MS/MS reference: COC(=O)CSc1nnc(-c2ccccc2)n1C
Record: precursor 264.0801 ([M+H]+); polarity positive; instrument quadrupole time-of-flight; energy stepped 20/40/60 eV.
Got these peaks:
-----
77.0386 = 23 "C6H5+"
91.0543 = 3
103.0545 = 9
104.0498 = 36
105.0338 = 17
116.0498 = 7
118.0655 = 38
131.0609 = 19
132.0681 = 14
158.0716 = 3 "C9H8N3+"
159.0559 = 10
190.0442 = 51 "C9H8N3S+"
192.0459 = 5
204.0596 = 2 "C10H10N3S+"
232.0545 = 29 "C11H10N3OS+"
264.0808 = 100 "C12H14N3O2S+"
-----
CCS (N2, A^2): 155.7
